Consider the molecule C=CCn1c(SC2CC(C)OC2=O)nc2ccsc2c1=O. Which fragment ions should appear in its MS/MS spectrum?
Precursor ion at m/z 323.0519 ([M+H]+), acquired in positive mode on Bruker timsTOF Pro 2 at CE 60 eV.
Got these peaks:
mass | intensity (%) | assignment
:--- | :--- | :---
167.958 | 100 | C6H2NOS2+
150.997 | 44 | C6H3N2OS+
208.984 | 43 | C8H5N2OS2+
136.022 | 33 | 
95.990 | 25 | 
126.001 | 23 | 
180.990 | 21 | C7H5N2S2+
124.994 | 18 | 
122.006 | 15 | 
152.016 | 15 | 
178.033 | 15 | 
190.020 | 12 | C9H6N2OS+
148.022 | 12 | 
123.006 | 11 | 
121.011 | 10 | 
149.028 | 10 | 
203.028 | 9 | 
150.001 | 9 | C7H4NOS+
104.050 | 9 | 
Ion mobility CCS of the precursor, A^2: 167.2
